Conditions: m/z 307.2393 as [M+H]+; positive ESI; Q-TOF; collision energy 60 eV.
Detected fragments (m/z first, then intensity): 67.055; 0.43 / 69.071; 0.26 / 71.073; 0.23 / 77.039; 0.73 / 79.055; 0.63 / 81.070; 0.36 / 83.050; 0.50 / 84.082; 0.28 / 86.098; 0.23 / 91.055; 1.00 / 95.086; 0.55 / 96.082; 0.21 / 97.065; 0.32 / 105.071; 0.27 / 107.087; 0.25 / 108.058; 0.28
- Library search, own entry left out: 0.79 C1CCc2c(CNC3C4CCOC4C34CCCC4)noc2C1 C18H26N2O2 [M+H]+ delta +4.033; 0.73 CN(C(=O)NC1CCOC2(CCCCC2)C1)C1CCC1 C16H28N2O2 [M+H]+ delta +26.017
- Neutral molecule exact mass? 306.2307
- Possible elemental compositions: C17H35ClO2 (-1.7 ppm), C11H30N8S (+2.0 ppm), C18H30N2O2 (+4.2 ppm), C15H34N2O2S (-6.8 ppm), C11H27FN8O (+9.3 ppm); 10 CHNOPSFCl formulas within 10 ppm
- Formula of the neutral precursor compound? C18H30N2O2
- Annotate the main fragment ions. 97.065 C6H9O+, 95.086 C7H11+, 91.055 C7H7+, 83.050 C5H7O+, 81.070 C6H9+, 79.055 C6H7+, 77.039 C6H5+, 67.055 C5H7+
- Which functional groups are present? amide; secondary amine
- Propose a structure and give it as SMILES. CC1(C)C(NCC(=O)NCCC2=CCCCC2)C2CCOC21
